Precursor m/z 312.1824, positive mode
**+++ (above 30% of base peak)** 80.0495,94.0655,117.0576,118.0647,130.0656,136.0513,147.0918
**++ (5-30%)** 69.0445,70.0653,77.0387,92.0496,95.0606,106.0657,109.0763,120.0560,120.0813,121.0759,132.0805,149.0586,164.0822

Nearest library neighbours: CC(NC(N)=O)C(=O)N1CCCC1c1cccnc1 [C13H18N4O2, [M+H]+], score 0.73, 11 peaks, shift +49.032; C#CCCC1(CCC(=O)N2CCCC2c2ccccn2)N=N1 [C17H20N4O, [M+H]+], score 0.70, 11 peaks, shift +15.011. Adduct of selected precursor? [M+H]+. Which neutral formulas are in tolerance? C17H21N5O (+1.6 ppm), C17H29NS2 (+3.2 ppm), C13H29NO5S (-4.9 ppm); 20 CHNOPSFCl formulas within 10 ppm. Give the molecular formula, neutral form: C17H21N5O. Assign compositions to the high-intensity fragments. 136.0513 C6H6N3O+, 130.0656 C9H8N+, 118.0647 C8H8N+, 117.0576 C8H7N+, 80.0495 C5H6N+. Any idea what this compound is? N-(3-cyclopropyl-1-methyl-1H-pyrazol-4-yl)-2-(pyridin-3-yl)pyrrolidine-1-carboxamide. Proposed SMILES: c1c(NC(=O)N2CCCC2c2cccnc2)c(C2CC2)nn1C. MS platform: Bruker timsTOF Pro 2. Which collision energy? 60 eV. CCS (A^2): 182.9.
